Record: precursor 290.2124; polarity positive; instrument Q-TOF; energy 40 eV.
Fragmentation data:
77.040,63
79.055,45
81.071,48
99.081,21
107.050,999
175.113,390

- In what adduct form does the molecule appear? [M+H]+
- Neutral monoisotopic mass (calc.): 289.2042
- Calculated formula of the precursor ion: C18H28NO2+
- Fragment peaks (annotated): 175.113 C12H15O+, 107.050 C7H7O+, 81.071 C6H9+, 79.055 C6H7+, 77.040 C6H5+
- Which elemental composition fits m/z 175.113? C12H15O+
- Class-specific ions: 77.040 = phenyl
- Determine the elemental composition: C18H27NO2
- Count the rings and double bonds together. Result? 6
- Structure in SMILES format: CC1(NCc2cccc(OC3CCCC3)c2)CCOCC1
